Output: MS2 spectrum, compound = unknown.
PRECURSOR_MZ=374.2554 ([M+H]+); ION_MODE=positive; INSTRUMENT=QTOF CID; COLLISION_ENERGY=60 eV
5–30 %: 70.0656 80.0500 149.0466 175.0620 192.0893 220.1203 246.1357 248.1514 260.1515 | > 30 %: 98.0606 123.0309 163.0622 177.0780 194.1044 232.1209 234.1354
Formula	C20H31N5O2
Groups	amide, piperidine, pyrrolidine
Smiles	C=CCn1c(C(=O)N2CCCC2)nnc1N1CCC(OC2CCCC2)CC1
